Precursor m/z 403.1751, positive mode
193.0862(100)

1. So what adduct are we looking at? [M+H]+
2. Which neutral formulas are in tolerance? C22H26O7 (-0.1 ppm), C18H23ClN8O (-1.3 ppm), C14H30N2O9S (+1.5 ppm), C13H23ClF4N8 (+2.0 ppm); 62 CHNOPSFCl formulas within 5 ppm
3. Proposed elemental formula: C22H26O7
4. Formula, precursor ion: C22H27O7+
5. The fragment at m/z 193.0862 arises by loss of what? C11H14O4
6. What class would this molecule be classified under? Phenylpropanoids and polyketides / Depsides and depsidones
7. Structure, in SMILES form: COc1c(C)c(O)c(C)c(C)c1C(=O)Oc1c(C)c(C)c(C(=O)O)c(OC)c1C
8. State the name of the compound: 4-(4-hydroxy-2-methoxy-3,5,6-trimethylbenzoyl)oxy-2-methoxy-3,5,6-trimethylbenzoic acid
9. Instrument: Orbitrap ID-X
10. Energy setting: NCE 20
